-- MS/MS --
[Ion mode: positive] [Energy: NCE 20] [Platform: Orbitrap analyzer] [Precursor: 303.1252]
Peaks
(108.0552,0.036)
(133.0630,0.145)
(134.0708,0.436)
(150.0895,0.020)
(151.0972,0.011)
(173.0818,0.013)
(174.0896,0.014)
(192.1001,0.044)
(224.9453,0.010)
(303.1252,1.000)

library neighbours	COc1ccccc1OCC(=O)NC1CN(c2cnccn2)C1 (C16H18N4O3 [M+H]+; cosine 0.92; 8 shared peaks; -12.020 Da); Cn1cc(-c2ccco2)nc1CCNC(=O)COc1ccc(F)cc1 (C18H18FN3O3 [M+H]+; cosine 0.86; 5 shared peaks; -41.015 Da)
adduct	[M+H]+
formula	C15H15FN4O2
name	2-(4-fluorophenoxy)-N-[1-(pyrazin-2-yl)azetidin-3-yl]acetamide
smiles	O=C(COc1ccc(F)cc1)NC1CN(c2cnccn2)C1
